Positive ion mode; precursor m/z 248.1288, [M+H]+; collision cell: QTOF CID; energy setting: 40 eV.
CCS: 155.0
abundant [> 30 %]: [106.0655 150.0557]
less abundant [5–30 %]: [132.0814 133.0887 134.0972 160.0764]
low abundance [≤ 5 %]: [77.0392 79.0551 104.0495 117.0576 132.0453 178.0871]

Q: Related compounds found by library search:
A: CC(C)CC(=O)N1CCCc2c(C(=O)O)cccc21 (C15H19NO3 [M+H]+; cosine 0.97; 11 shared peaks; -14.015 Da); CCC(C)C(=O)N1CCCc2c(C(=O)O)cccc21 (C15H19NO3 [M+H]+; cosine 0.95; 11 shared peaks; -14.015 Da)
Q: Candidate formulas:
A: C14H17NO3 (+2.8 ppm), C12H14FN5 (-7.3 ppm), C9H17F4NO2 (+8.0 ppm), C7H14FN7O2 (+9.0 ppm); 9 CHNOPSFCl formulas within 10 ppm
Q: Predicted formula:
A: C14H17NO3
Q: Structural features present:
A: carboxylic acid, amide, benzene ring
Q: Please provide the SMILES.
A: CC(C)C(=O)N1CCCc2c(C(=O)O)cccc21
Q: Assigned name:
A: 1-(2-methylpropanoyl)-1,2,3,4-tetrahydroquinoline-5-carboxylic acid
